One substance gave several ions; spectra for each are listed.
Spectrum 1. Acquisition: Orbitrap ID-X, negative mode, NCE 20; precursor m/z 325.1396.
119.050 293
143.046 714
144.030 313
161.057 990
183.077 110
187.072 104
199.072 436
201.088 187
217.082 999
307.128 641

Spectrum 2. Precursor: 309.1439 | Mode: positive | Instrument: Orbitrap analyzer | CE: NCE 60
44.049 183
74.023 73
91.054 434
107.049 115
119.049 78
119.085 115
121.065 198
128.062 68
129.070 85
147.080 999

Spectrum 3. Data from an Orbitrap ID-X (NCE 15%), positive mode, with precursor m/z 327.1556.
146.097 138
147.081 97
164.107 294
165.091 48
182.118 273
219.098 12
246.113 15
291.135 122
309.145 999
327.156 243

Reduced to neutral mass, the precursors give 326.1469 from 325.1396 as [M-H]-, 326.1472 from 309.1439 as [M+H-H2O]+, 326.1483 from 327.1556 as [M+H]+.
Formula	C15H22N2O6
Fragments	from the [M-H]- precursor, 217.082 C8H13N2O5-; 199.072 C8H11N2O4-; 161.057 C5H9N2O4-; 144.030 C5H6NO4-; 143.046 C5H7N2O3-
Smiles	CC(NC(=O)C(N)CC(O)C(=O)O)C(O)C12CC1CC=CC2=O
